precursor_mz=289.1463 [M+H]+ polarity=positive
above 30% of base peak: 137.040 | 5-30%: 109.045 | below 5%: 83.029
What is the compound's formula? C15H17FN4O. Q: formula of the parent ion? C15H18FN4O+. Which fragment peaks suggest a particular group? 109.045 = fluorobenzyl. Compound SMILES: Cc1ccc(C(=O)N2CCCCC2c2nnc[nH]2)c(F)c1. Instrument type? Bruker timsTOF Pro 2. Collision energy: 40 eV. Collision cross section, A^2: 163.7.
